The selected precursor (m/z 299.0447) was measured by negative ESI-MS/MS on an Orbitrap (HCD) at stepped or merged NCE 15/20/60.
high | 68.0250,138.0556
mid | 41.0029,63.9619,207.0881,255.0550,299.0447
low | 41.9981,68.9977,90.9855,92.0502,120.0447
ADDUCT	[M-H]-
NEUTRAL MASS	300.0528
FORMULA	C10H12N4O5S
DIAGNOSTIC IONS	41.9981 = cyanate
CLASS	Organic acids and derivatives > Carboxylic acids and derivatives > Amino acids, peptides, and analogues
SMILES	CC1(Cn2ccnn2)C(C(=O)O)N2C(=O)CC2S1(=O)=O
NAME	Tazobactam
